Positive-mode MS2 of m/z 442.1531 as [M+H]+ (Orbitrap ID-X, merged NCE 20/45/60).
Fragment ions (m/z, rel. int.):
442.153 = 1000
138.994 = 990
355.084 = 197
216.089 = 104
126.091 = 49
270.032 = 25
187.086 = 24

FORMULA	C23H24ClN3O4
SMILES	O=C1C(=O)N(CCCN2CCOCC2)C(c2cccnc2)C1=C(O)c1ccc(Cl)cc1
